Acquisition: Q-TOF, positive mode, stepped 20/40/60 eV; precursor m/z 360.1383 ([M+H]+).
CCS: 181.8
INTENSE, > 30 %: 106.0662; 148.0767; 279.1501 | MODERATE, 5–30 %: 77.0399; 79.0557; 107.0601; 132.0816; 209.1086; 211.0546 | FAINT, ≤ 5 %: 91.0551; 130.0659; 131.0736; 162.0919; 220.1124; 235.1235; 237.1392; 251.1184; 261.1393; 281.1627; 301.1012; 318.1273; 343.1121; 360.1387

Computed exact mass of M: 359.1304. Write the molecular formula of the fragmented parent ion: C18H22N3O3S+. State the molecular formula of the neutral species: C18H21N3O3S. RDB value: 10. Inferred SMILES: c1ccc(NC(C)=O)cc1CN1CCCc2ccc(S(N)(=O)=O)cc21.
